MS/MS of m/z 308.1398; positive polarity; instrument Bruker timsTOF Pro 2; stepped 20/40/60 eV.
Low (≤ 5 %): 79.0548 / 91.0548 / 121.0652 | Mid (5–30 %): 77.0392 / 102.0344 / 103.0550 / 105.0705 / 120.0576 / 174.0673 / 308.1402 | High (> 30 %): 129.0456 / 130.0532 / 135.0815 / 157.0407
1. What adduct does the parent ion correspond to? [M+H]+
2. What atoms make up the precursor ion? C18H18N3O2+
3. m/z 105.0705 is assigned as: C8H9+
4. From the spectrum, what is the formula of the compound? C18H17N3O2
5. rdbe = 12
6. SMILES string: COc1ccc(CCNC(=O)c2ccc3nccnc3c2)cc1
